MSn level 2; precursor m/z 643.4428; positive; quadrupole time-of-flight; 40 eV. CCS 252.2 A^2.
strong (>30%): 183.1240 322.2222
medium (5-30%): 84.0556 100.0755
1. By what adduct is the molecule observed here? [2M+H]+
2. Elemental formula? C16H27N5O2
3. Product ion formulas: 322.2222 C16H28N5O2+, 183.1240 C8H15N4O+, 100.0755 C5H10NO+, 84.0556 C3H6N3+
4. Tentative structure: COC1CC(c2nncn2C)N(C(=O)NC(C)C2CCCC2)C1
